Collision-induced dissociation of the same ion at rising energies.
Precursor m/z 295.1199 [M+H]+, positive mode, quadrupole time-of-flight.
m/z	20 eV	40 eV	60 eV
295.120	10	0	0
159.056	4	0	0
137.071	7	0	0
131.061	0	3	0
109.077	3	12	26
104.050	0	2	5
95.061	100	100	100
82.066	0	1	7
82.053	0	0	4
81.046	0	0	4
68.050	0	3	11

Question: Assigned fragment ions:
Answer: 109.077 C6H9N2+, 95.061 C5H7N2+
Question: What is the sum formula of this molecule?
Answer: C16H14N4O2
Question: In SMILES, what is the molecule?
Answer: Cn1cc(CCc2nc(-c3cc4ccccc4o3)no2)cn1
